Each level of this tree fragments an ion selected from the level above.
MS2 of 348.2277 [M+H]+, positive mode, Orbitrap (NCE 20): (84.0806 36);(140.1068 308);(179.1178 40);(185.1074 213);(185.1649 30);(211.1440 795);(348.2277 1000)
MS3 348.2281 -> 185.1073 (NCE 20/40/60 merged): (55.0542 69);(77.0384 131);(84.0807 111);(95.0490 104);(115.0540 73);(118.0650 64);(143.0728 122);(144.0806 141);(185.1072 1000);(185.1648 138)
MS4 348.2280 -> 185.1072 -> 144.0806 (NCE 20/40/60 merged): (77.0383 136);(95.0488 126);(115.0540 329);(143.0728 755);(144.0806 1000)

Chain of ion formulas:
C19H30N3O3+ -(C7H17NO3)-> C12H13N2+ -(C2H3N)-> C10H10N+
FORMULA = C19H29N3O3
SMILES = c1ccc(OCC)c(NC(=O)N2CCC(N3CCC(OC)C3)CC2)c1
